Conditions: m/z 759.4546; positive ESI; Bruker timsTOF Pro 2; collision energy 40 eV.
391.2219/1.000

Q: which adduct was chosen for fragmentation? [2M+Na]+
Molecular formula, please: C20H28N6O
Which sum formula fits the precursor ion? C40H56N12NaO2+
